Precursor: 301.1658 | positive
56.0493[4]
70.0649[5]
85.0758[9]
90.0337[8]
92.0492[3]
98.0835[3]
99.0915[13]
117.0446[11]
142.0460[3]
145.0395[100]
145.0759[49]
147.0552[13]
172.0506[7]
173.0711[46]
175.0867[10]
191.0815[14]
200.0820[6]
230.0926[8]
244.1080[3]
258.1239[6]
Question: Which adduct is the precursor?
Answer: [M+H]+
Question: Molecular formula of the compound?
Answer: C16H20N4O2
Question: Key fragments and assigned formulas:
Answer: 173.0711 C10H9N2O+, 147.0552 C8H7N2O+, 145.0759 C9H9N2+, 145.0395 C8H5N2O+, 99.0915 C5H11N2+
Question: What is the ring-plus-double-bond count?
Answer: 9
Question: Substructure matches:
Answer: amide, tertiary amine, benzene ring, piperazine
Question: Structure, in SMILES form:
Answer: CCn1c(=O)c(C(=O)N2CCN(C)CC2)nc2ccccc21
Question: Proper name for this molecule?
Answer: 1-ETHYL-3-(4-METHYLPIPERAZINE-1-CARBONYL)-1,2-DIHYDROQUINOXALIN-2-ONE
Question: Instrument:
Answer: Orbitrap ID-X
Question: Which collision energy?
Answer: NCE 60
